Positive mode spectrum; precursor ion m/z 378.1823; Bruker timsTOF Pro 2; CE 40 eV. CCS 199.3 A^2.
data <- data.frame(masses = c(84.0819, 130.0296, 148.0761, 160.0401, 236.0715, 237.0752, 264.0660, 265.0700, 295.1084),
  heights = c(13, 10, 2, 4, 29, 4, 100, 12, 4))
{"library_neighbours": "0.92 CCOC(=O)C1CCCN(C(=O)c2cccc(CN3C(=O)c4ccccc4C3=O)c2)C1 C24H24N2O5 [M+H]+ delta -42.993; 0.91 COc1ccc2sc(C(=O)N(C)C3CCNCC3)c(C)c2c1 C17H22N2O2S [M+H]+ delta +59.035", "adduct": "[M+H]+", "formula": "C22H23N3O3", "diagnostic_ions": "84.0819 = tetrahydropyridinium (piperidine type)", "rdbe": "13", "groups": "amide, imide, secondary amine, benzene ring, piperidine", "smiles": "CN(C(=O)c1cccc(CN2C(=O)c3ccccc3C2=O)c1)C1CCNCC1"}
